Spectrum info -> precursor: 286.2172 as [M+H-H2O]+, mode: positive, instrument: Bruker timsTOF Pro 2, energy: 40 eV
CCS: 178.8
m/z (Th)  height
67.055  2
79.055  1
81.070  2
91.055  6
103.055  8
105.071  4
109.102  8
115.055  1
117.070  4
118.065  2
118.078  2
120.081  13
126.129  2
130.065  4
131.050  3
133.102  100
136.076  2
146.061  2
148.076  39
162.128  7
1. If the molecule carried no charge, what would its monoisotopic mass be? 303.2198
2. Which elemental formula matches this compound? C19H29NO2
3. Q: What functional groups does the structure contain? amide, alcohol, benzene ring
4. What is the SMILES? CC(C)c1cccc(CC(=O)NCC2(O)CCCC2(C)C)c1
